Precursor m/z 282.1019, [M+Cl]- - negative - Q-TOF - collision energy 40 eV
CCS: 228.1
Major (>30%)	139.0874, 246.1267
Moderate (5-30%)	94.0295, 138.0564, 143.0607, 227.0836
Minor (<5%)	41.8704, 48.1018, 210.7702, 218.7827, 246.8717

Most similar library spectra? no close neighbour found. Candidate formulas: C13H17N3O2 (+1.7 ppm), C11H22NO3P (-5.0 ppm), C12H22ClNO2 (-5.7 ppm); 6 CHNOPSFCl formulas within 10 ppm. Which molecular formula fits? C13H17N3O2. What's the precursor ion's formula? C13H17ClN3O2-. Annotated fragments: 246.1267 C13H16N3O2-, 143.0607 C9H7N2-, 139.0874 C7H11N2O-, 94.0295 C5H4NO-. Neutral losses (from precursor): ClH (hydrogen chloride) to 246.1267. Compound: rac-(1R,2R,4S,5S)-4-amino-N-[(5-hydroxypyridin-3-yl)methyl]bicyclo[3.1.0]hexane-2-carboxamide. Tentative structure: C1C(N)C2CC2C1C(=O)NCc1cncc(O)c1.
